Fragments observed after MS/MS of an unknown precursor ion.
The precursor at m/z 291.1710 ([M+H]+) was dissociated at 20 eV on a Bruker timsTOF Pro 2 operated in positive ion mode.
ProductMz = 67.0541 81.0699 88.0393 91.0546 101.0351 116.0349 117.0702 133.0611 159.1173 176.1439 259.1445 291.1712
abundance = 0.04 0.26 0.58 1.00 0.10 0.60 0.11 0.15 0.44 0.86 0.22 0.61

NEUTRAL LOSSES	CH4O (methanol) to 259.1445
FORMULA	C16H22N2O3
SMILES	C(NC(=O)OC)C(=O)NCC1(Cc2ccccc2)CCC1
